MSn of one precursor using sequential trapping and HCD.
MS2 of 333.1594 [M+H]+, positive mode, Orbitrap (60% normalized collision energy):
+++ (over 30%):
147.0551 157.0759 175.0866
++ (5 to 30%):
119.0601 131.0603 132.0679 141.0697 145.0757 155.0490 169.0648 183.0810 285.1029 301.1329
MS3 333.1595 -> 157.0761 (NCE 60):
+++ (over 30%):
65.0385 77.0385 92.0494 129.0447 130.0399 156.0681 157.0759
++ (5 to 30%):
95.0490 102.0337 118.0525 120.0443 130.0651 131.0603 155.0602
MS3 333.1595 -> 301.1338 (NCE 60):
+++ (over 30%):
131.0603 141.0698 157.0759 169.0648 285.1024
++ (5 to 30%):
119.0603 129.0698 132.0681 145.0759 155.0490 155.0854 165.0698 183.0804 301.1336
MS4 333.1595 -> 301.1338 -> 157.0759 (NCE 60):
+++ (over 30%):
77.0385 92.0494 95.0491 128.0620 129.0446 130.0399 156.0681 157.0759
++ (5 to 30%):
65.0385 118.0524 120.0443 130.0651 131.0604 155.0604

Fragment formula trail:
C21H21N2O2+ -(C11H12O2)-> C10H9N2+
C21H21N2O2+ -(CH4O)-> C20H17N2O+ -(C10H8O)-> C10H9N2+
FORMULA: C21H20N2O2
SMILES: C(COc1cccc2ccccc12)n1c(COC)nc2ccccc21
